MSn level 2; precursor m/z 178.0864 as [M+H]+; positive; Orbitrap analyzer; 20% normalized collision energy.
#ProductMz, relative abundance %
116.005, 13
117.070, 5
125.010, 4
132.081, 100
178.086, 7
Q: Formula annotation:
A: C10H11NO2
Q: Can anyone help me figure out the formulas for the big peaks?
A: 132.081 C9H10N+, 117.070 C9H9+
Q: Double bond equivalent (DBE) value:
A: 6
Q: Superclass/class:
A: Organic acids and derivatives > Carboxylic acids and derivatives
Q: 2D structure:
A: NC1(C(=O)O)Cc2ccccc2C1
